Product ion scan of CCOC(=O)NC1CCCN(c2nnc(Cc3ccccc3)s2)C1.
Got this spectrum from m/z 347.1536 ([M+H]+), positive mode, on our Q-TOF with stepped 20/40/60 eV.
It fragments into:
* 91.055;427 <C7H7+>
* 117.058;46
* 175.033;112 <C9H7N2S+>
* 204.060;210 <C10H10N3S+>
* 230.075;142 <C12H12N3S+>
* 258.106;321 <C14H16N3S+>
* 301.112;436 <C15H17N4OS+>
* 347.154;1000 <C17H23N4O2S+>
Ion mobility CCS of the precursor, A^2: 182.0
